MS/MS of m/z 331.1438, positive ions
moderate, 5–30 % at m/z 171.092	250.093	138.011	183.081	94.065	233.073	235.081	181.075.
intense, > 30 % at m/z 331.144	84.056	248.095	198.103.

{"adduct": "[M+H]+", "candidate_formulas": "C18H22ClF3 (+0.9 ppm), C16H19ClN6 (+1.7 ppm), C18H19FN2O3 (-4.4 ppm), C10H26N4O4S2 (-9.2 ppm); 59 CHNOPSFCl formulas within 10 ppm", "formula": "C16H19ClN6", "fragments": "248.095 C13H15ClN3+; 233.073 C12H12ClN3+; 198.103 C12H12N3+; 181.075 C12H9N2+; 171.092 C11H11N2+; 94.065 C6H8N+; 84.056 C3H6N3+", "rdbe": "10", "name": "1-(2-chlorophenyl)-N-[(1-methyl-1H-1,2,3-triazol-5-yl)methyl]-5-(propan-2-yl)-1H-pyrazol-4-amine", "smiles": "CC(C)c1c(NCc2cnnn2C)cnn1-c1ccccc1Cl", "instrument": "Bruker timsTOF Pro 2", "collision_energy": "20/40/60 eV combined", "ccs": "176.5"}
